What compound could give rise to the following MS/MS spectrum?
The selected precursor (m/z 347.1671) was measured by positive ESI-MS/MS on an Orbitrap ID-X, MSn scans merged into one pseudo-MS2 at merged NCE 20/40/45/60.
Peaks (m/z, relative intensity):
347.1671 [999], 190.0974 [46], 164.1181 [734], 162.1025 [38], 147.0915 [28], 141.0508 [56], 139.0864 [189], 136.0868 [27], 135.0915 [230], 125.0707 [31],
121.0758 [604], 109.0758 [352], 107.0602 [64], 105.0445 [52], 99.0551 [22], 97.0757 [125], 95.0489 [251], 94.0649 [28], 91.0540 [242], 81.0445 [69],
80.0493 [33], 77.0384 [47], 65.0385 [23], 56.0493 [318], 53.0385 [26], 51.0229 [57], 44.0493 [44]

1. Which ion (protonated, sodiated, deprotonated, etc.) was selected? [M+H]+
2. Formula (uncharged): C18H20F2N4O
3. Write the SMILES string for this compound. O=C(NC(c1ccccc1)C(F)F)N1CCn2nc(C3CC3)cc2C1
